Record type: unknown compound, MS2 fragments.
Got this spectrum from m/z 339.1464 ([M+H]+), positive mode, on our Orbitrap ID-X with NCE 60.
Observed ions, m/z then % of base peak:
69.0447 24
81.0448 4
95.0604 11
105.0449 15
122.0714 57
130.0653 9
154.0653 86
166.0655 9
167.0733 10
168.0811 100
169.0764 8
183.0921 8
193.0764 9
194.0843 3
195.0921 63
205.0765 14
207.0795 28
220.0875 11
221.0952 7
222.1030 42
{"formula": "C18H18N4O3", "smiles": "O=C(O)CCC(=O)N1CCc2[nH]cnc2C1c1cccc2[nH]ccc12"}
